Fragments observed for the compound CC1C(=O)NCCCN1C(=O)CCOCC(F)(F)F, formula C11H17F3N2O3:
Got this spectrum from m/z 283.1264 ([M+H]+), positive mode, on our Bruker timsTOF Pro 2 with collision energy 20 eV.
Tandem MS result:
84.081	3
86.060	4
96.081	4
101.108	45
111.092	7
112.076	29
113.021	3
129.103	79
139.124	2
155.032	8
155.118	54
183.114	73
212.090	100
240.085	4
255.132	74
283.128	38
